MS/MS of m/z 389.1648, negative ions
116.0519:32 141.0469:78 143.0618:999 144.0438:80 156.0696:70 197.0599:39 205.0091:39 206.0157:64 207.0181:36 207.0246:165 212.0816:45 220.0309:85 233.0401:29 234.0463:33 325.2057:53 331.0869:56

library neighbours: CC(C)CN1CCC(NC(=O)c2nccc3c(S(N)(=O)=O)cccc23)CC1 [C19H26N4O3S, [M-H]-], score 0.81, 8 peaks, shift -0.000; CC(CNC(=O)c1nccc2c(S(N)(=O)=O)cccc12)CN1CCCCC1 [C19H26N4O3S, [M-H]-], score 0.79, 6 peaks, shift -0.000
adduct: [M-H]-
neutral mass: 390.1726
formula: C19H26N4O3S
groups: amide, tertiary amine, sulfonamide, benzene ring, pyridine, piperidine
smiles: CC(C)(C)N1CCC(NC(=O)c2nccc3c(S(N)(=O)=O)cccc23)CC1
instrument: Bruker timsTOF Pro 2
collision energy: 60 eV
ccs: 207.8
